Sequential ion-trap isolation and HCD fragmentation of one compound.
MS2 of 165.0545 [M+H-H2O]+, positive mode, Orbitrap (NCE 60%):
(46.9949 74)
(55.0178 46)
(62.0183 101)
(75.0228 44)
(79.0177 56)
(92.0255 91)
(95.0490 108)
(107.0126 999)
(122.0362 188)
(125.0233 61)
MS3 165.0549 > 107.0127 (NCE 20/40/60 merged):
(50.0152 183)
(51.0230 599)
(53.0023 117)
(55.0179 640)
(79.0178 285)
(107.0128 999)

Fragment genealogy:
C9H9O3+ -(C3H6O)-> C6H3O2+
{"formula": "C9H10O4", "class": "Benzoic acids and derivatives", "np_class": "Shikimates and Phenylpropanoids / Phenolic acids (C6-C1) / Simple phenolic acids", "smiles": "COc1cccc(OC)c1C(=O)O", "name": "2,6-DIMETHOXYBENZOIC ACID"}
